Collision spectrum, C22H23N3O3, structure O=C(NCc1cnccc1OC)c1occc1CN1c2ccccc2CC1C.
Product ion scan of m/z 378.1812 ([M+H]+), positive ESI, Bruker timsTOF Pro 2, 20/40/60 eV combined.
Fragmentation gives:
92.050	22
94.065	5
118.065	27
122.060	82
132.081	8
133.088	8
165.066	5
188.071	3
216.065	14
224.071	6
239.106	4
240.103	10
241.100	5
245.092	4
247.107	5
378.182	100
